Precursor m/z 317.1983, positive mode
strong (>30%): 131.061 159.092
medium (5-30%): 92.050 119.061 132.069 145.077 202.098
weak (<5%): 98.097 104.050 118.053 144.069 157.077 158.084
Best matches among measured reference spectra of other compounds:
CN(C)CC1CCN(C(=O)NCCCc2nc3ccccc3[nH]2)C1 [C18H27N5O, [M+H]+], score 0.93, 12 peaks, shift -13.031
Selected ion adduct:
[M+H]+
Enter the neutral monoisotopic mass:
316.1899
Candidate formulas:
C17H24N4O2 (+3.5 ppm), C11H26F2N4O4 (-3.8 ppm), C22H24N2 (-9.3 ppm); 19 CHNOPSFCl formulas within 10 ppm
Suggest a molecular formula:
C17H24N4O2
Neutral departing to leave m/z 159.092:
C7H14N2O2
Anyone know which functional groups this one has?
alcohol, urea, benzene ring, piperidine, imidazole
Any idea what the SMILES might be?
CC1(O)CCN(C(=O)NCCCc2nc3ccccc3[nH]2)CC1
MS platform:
Bruker timsTOF Pro 2
Which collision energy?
60 eV
